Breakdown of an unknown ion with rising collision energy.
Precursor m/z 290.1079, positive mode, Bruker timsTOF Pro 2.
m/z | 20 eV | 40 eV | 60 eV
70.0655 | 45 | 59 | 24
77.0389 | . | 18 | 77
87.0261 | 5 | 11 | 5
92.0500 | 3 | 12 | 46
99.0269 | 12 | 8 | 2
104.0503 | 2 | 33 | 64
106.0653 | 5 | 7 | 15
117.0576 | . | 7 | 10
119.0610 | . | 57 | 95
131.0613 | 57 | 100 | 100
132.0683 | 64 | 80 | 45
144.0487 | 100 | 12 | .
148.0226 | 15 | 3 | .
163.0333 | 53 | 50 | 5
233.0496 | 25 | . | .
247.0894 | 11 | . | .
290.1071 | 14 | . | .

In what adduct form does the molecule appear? [M+H]+
Identify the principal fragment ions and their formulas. 233.0496 C10H9N4OS+, 144.0487 C6H10NOS+, 77.0389 C6H5+, 70.0655 C4H8N+
Chemical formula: C13H15N5OS
What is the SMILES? C=CCNC(=O)CSCc1nnnn1-c1ccccc1
